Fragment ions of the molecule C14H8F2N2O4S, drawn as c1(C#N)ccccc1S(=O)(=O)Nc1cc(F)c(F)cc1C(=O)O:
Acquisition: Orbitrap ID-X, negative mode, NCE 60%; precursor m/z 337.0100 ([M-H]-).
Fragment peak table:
big peaks, over 30%	117.045 127.023 128.031 [C6H4F2N-] 202.047 227.042
mid-size peaks, 5 to 30%	118.029 189.045 257.053
